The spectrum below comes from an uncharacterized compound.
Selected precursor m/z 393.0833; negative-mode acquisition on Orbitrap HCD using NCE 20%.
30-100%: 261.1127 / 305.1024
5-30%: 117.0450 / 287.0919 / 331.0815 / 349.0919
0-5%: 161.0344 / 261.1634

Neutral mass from [M-H]-: 393.0833 + 1.0073 = 394.0906 Da.
Within 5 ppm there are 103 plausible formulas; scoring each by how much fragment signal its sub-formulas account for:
C11H18N6O8S -0.3 ppm, 99%
C15H19FO11 -1.4 ppm, 95%
C11H15F5N4O6 -1.5 ppm, 95%
C19H14N4O6 -1.9 ppm, 99%
Tied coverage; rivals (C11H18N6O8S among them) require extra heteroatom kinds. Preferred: C19H14N4O6, -1.9 ppm, RDBE 15.
Given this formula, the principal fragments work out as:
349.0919 C18H13N4O4-, loss of carbon dioxide (CO2)
331.0815 C18H11N4O3-, loss of CH2O3
305.1024 C17H13N4O2-, loss of C2O4
287.0919 C17H11N4O-, loss of C2H2O5
261.1127 C16H13N4-, loss of C3O6
Candidate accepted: O=C(O)c1cc(Nc2ccccc2C(=O)O)nc(Nc2ccccc2C(=O)O)n1, C19H14N4O6.
